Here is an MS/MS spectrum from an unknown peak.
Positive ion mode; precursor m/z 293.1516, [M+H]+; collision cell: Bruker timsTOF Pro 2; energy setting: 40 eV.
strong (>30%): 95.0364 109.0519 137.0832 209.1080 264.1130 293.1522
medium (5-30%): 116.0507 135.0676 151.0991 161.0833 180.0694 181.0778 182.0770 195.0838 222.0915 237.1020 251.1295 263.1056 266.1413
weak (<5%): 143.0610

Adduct [M+H]+ -> M = 293.1516 - 1.0073 = 292.1443 Da
10 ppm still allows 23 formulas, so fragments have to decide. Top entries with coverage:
C13H17FN6O -1.6 ppm, 87%
C16H16N6 +2.3 ppm, 96%
C8H20N8O2S +4.6 ppm, 91%
Fragment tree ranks C16H16N6 first (+2.3 ppm, RDBE 12).
Fragment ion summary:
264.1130 C14H12N6+, loss of C2H5
263.1056 C14H11N6+, loss of C2H6
161.0833 C8H9N4+, loss of C8H8N2
135.0676 C6H7N4+, loss of C10H10N2
116.0507 C8H6N+, loss of C8H11N5
Fragment-to-structure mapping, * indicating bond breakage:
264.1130 *Cc1cc(Nc2ccc3[nH]ccc3c2)n2ncnc2n1
263.1056 *Cc1cc(Nc2ccc3[nH]ccc3c2)n2ncnc2n1
161.0833 *c1cc(CCC)nc2ncnn12
135.0676 *Cc1cc(*)n2ncnc2n1
The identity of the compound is c1(CCC)cc(Nc2ccc3[nH]ccc3c2)n2ncnc2n1, formula C16H16N6.
